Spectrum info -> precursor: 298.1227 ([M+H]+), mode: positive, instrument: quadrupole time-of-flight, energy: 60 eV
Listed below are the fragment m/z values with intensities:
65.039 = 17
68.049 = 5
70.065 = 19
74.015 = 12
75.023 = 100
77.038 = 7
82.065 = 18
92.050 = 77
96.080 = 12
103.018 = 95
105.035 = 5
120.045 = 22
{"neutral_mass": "297.1147", "precursor_ion": "C13H20N3O3S+", "fragments": "120.045 C7H6NO+; 103.018 C7H3O+; 92.050 C6H6N+; 75.023 C6H3+; 70.065 C4H8N+", "diagnostic_ions": "105.035 = benzoyl; 77.038 = phenyl; 70.065 = pyrrolinium (proline/pyrrolidine immonium)", "formula": "C13H19N3O3S", "rdbe": "6", "groups": "amide; secondary amine; sulfonamide; benzene ring; pyrrolidine", "smiles": "CNCC1CCCN1S(=O)(=O)c1cccc(C(N)=O)c1"}
